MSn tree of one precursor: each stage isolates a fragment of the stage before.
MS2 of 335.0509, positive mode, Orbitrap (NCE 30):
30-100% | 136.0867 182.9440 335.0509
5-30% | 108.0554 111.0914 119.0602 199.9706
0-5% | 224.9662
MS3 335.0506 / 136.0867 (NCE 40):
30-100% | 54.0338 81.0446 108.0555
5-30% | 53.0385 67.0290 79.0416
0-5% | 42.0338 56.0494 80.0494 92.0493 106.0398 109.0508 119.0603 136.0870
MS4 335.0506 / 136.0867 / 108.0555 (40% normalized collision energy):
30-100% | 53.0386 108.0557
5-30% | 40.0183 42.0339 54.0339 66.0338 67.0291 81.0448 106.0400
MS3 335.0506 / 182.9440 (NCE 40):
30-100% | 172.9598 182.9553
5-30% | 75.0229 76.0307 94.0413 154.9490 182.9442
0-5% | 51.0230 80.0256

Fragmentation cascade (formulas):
C14H16BrN4O+, minus C7H6BrNO gives C7H10N3+, minus C2H4 gives C5H6N3+
C14H16BrN4O+, minus C7H12N4 gives C7H4BrO+
1. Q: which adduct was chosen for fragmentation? [M+H]+
2. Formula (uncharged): C14H15BrN4O
3. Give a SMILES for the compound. CCn1ncc(C=NNC(=O)c2cccc(Br)c2)c1C
